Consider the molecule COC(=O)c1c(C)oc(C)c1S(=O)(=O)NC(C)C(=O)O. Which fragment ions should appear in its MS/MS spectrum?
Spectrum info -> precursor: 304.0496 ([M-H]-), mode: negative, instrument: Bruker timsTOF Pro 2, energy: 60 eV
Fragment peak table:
strong (>30%): 79.0191
medium (5-30%): 79.9812 [H2NO2S-] 88.0400 [C3H6NO2-] 153.0557 [C8H9O3-]
weak (<5%): 63.9633 [O2S-] 78.0115 93.0342 [C6H5O-] 94.0421 [C6H6O-]
CCS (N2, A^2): 164.6
